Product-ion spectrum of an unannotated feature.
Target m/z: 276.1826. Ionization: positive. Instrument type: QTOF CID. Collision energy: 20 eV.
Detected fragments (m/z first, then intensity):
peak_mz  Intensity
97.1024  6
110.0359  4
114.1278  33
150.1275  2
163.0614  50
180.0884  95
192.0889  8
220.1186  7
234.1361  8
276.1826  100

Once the [M+H]+ adduct is accounted for, M = 276.1826 - 1.0073 = 275.1753 Da.
formula_candidates=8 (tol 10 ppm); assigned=C14H21N5O; error=+2.6 ppm; rdbe=7
Interpretation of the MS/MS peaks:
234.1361 C11H16N5O+, loss of propene (C3H6)
192.0889 C8H10N5O+, loss of C6H12
180.0884 C7H10N5O+, loss of C7H12
163.0614 C7H7N4O+, loss of C7H15N
114.1278 C7H16N+, loss of C7H6N4O
Fragment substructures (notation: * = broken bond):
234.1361 *C(NC(=O)Nc1ccn(CCC#N)n1)C(C)C
192.0889 *C(*)NC(=O)Nc1ccn(CCC#N)n1
180.0884 *NC(=O)Nc1ccn(CCC#N)n1
163.0614 *C(=O)Nc1ccn(CCC#N)n1
It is 1-[1-(2-cyanoethyl)-1H-pyrazol-3-yl]-3-(1-cyclopropyl-2-methylpropyl)urea, C14H21N5O; SMILES string CC(C)C(NC(=O)Nc1ccn(CCC#N)n1)C1CC1.
